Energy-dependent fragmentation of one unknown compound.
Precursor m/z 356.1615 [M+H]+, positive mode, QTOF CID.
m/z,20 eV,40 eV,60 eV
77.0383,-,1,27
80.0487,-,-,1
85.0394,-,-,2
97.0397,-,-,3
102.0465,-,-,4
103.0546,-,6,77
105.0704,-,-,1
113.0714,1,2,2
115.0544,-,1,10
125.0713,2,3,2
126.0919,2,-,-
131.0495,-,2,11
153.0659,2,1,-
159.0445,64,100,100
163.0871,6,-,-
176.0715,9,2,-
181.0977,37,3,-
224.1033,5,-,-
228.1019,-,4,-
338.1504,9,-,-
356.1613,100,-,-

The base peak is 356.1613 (C19H22N3O4+) when the collision energy is low and 159.0445 (C10H7O2+) when it is high.
Formula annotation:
C19H21N3O4
Identify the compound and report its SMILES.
CCn1cc(OC2COCC2NC(=O)c2oc3ccccc3c2C)cn1
